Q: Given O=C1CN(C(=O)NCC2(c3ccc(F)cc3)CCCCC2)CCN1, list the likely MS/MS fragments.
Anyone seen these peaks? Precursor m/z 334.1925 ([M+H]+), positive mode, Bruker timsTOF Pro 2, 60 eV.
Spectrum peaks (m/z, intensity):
strong (>30%): 109.0451 [C7H6F+]
medium (5-30%): 99.0556 [C4H7N2O+] 83.0288
weak (<5%): 73.0760 [C3H9N2+] 103.0543 [C8H7+]
CCS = 180.4
